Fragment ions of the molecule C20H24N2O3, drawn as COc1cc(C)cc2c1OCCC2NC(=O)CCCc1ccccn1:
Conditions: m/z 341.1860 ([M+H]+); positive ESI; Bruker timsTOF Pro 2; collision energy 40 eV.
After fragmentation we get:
strong [above 30% of base peak]: 149.0967; 177.0918 | medium [5-30%]: 91.0541; 117.0702; 119.0859; 120.0815; 134.0730; 145.0652; 146.0722; 148.0763; 162.0679 | weak [below 5%]: 115.0544; 121.0651; 135.0804; 159.0814
CCS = 189.1
